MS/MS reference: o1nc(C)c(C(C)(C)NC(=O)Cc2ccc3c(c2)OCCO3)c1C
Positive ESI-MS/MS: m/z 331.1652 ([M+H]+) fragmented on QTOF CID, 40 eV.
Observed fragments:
77.039  5 [C6H5+]; 79.055  5 [C6H7+]; 80.050  5 [C5H6N+]; 81.058  6 [C5H7N+]; 81.071  4; 94.066  4 [C6H8N+]; 95.073  5 [C6H9N+]; 96.081  100 [C6H10N+]; 97.066  3; 98.061  3 [C5H8NO+]; 110.097  3 [C7H12N+]; 121.065  2 [C8H9O+]; 138.092  83 [C8H12NO+]; 149.060  83 [C9H9O2+]; 194.082  3 [C10H12NO3+]
Ion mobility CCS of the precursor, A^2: 177.0
